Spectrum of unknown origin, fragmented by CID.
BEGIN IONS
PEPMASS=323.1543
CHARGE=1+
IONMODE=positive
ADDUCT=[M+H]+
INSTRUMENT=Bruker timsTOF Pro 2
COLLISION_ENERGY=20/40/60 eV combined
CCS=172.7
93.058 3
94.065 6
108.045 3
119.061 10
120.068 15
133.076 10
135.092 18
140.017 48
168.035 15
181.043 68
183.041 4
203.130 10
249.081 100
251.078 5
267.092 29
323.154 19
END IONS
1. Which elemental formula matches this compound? C15H22N4O2S
2. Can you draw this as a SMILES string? CN(CCn1cccn1)c1ccc(S(=O)(=O)C(C)(C)C)nc1
